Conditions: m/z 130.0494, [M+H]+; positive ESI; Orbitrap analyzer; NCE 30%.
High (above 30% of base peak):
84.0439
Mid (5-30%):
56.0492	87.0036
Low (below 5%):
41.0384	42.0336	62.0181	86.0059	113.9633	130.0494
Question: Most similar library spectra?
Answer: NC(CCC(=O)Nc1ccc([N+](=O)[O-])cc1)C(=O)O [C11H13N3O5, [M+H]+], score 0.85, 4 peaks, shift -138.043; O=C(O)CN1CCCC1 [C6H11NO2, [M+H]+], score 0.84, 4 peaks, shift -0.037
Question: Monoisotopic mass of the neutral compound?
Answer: 129.0426
Question: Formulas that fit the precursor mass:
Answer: C5H7NO3 (-3.6 ppm)
Question: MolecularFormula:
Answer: C5H7NO3
Question: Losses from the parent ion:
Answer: CH2O2 (formic acid (or H2O + CO)) to 84.0439
Question: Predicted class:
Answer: Organic acids and derivatives > Carboxylic acids and derivatives > Amino acids, peptides, and analogues
Question: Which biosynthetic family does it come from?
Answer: Amino acids and Peptides / Small peptides / Aminoacids
Question: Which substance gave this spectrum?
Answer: L-Pyroglutamic acid
Question: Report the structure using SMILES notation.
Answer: O=C1CCC(C(=O)O)N1
Question: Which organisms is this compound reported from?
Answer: Caenorhabditis elegans, Panax ginseng, Homo sapiens, Solanum tuberosum and 1 more
